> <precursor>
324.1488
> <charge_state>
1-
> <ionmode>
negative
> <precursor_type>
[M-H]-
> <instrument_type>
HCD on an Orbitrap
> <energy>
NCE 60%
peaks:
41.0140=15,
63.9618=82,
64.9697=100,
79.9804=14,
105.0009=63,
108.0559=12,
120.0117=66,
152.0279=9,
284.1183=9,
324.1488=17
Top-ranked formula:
C14H23N5O2S
What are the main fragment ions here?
120.0117 C3H6NO2S-, 105.0009 C3H5O2S-, 79.9804 H2NO2S-, 64.9697 HO2S-, 63.9618 O2S-
Proposed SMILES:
O=S(=O)(NC1CCCN(Cc2nnc3n2CCC3)C1)C1CC1
Name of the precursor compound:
N-[1-({5H,6H,7H-pyrrolo[2,1-c][1,2,4]triazol-3-yl}methyl)piperidin-3-yl]cyclopropanesulfonamide
